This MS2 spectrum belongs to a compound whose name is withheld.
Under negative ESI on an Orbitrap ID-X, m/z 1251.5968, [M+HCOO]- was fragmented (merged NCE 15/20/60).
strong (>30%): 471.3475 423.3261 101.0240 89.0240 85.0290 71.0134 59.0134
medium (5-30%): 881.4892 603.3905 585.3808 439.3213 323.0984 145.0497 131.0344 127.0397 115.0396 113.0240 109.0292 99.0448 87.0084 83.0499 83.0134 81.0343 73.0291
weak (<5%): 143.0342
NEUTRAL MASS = 1206.6033
FRAGMENTS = 131.0344 C5H7O4-; 127.0397 C6H7O3-; 101.0240 C4H5O3-; 89.0240 C3H5O3-; 85.0290 C4H5O2-; 73.0291 C3H5O2-; 71.0134 C3H3O2-; 59.0134 C2H3O2-
FORMULA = C58H94O26
CLASS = Lipids and lipid-like molecules / Prenol lipids
NAME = Fulvotomentoside A
SMILES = CC1OC(OC2C(OC3CCC4(C)C(CCC5(C)C4CC=C4C6CC(C)(C)CCC6(C(=O)OC6OC(CO)C(OC7OC(CO)C(O)C(O)C7O)C(O)C6O)CCC45C)C3(C)CO)OCC(O)C2OC2OCC(O)C(O)C2O)C(O)C(O)C1O
